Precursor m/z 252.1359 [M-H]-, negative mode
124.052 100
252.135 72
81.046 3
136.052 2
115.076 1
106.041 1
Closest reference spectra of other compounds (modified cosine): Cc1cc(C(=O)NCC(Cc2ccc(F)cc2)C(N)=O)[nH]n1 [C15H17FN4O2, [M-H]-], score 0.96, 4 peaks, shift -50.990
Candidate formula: C12H19N3O3
Best-matching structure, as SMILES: CCC(CC)(CNC(=O)c1cc(C)[nH]n1)C(=O)O
Instrument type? Bruker timsTOF Pro 2
CE: 20/40/60 eV combined
CCS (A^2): 161.3
